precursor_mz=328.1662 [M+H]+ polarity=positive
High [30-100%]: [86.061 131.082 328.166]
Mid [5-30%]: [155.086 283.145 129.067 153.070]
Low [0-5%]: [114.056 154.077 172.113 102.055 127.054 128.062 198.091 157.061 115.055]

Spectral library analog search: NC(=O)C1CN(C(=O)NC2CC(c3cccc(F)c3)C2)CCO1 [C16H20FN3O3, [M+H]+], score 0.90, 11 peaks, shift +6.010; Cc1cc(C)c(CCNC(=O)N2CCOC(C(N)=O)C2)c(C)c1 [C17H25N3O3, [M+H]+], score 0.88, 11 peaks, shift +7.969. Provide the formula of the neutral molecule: C18H21N3O3. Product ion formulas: 155.086 C12H11+; 131.082 C5H11N2O2+; 86.061 C4H8NO+. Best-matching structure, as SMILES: c1ccc2cccc(CCNC(=O)N3CCOC(C(N)=O)C3)c2c1. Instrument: Bruker timsTOF Pro 2. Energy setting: 20/40/60 eV combined. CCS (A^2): 168.7.
